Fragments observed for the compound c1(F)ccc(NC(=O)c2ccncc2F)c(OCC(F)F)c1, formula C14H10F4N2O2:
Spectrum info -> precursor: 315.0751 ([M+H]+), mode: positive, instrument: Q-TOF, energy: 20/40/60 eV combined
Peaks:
mz=315.076 int=100 = C14H11F4N2O2+
mz=97.033 int=64 = C5H4FN+
mz=98.040 int=29 = C5H5FN+
mz=202.054 int=11 = C11H7FN2O+
mz=222.060 int=8 = C11H8F2N2O+
mz=125.027 int=6 = C6H4FNO+
mz=250.055 int=5 = C12H8F2N2O2+
mz=221.052 int=3 = C11H7F2N2O+
mz=78.034 int=2 = C5H4N+
mz=96.025 int=2 = C5H3FN+
mz=124.020 int=2 = C6H3FNO+
Ion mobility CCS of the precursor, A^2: 170.0
